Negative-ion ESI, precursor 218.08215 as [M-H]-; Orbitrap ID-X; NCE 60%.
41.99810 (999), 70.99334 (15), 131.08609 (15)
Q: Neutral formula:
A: C12H13NO3
Q: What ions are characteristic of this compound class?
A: 41.99810 = cyanate
Q: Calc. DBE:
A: 7
Q: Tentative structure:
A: O=C1CCC(C(=O)O)(c2ccccc2)CN1
